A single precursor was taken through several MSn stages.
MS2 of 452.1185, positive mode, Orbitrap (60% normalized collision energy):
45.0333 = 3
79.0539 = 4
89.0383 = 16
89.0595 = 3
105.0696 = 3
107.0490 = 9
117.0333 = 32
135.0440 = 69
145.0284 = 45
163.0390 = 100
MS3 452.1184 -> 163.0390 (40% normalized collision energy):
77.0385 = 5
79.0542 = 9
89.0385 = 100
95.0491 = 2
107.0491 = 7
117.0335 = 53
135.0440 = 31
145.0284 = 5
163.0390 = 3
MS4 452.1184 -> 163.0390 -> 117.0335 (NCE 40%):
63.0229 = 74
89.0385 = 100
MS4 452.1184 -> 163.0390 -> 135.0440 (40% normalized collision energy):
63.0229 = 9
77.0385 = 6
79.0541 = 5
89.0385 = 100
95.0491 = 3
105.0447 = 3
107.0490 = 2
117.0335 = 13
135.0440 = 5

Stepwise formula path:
C20H22NO11+ -(C11H15NO8)-> C9H7O3+ -(CH2O2)-> C8H5O+
C20H22NO11+ -(C11H15NO8)-> C9H7O3+ -(CO)-> C8H7O2+
Ion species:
[M+NH4]+
Elemental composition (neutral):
C20H18O11
Structural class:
Cinnamic acids and derivatives / Hydroxycinnamic acids and derivatives
Structure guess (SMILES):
O=C(C=Cc1ccc(O)c(O)c1)OC(C(=O)O)C(O)(Cc1ccc(O)c(O)c1)C(=O)O
Identified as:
Fukinolic acid
Reference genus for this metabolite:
Actaea
